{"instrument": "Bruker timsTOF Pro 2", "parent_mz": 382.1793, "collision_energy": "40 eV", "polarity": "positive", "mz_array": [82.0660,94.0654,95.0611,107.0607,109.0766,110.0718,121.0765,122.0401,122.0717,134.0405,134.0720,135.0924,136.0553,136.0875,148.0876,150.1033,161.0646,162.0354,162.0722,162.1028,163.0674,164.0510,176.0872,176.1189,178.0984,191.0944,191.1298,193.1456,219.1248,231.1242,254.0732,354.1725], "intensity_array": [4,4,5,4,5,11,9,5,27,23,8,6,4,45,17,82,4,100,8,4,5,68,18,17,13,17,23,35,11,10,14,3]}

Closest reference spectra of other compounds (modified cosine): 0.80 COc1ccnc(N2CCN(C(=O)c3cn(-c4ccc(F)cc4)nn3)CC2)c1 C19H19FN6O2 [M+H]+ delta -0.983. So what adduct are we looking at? [M+H]+. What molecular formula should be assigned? C19H20FN7O. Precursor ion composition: C19H21FN7O+. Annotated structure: c1c(C(=O)N2CCCN(c3ccc(C)nn3)CC2)nnn1-c1ccc(F)cc1. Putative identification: 1-[1-(4-fluorophenyl)-1H-1,2,3-triazole-4-carbonyl]-4-(6-methylpyridazin-3-yl)-1,4-diazepane.
